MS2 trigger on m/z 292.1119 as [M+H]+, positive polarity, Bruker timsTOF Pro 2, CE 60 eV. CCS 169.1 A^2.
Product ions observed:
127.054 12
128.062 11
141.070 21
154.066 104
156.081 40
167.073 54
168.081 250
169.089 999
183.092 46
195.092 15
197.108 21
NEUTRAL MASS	291.1041
PRECURSOR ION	C14H18N3O2S+
FORMULA	C14H17N3O2S
GROUPS	sulfonamide, benzene ring, pyridine
SMILES	CCN(Cc1cccc(-c2ccncc2)c1)S(N)(=O)=O
